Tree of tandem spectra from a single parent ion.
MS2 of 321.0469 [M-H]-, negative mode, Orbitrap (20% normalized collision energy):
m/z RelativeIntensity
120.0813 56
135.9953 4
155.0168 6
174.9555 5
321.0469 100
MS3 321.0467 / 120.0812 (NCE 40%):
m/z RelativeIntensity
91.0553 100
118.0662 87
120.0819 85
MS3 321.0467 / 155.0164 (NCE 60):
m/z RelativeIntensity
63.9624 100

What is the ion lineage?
C15H14ClN2O2S-, minus C7H4ClNO2S gives C8H10N-
C15H14ClN2O2S-, minus C8H7ClN2 gives C7H7O2S-
1. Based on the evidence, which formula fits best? C15H15ClN2O2S
2. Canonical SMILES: CN=C(NS(=O)(=O)c1ccc(C)cc1)c1ccc(Cl)cc1
3. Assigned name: (E)-4-chloro-N-methyl-N'-tosylbenzimidamide
